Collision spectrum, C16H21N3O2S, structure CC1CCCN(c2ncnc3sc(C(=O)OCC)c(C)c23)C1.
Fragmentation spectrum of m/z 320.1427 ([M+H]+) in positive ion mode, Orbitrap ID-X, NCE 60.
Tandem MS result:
idx        m/z        I(rel)     Annotation
1          292.111    100        C14H18N3O2S+
2          248.122    2          C13H18N3S+
3          222.033    33         C9H8N3O2S+
4          210.033    40
5          195.022    7          C8H7N2O2S+
6          166.043    2
7          142.043    2
8          115.020    2
9          98.096     7          C6H12N+
10         83.085     6          C6H11+
11         57.070     2          C4H9+
12         55.054     33         C4H7+
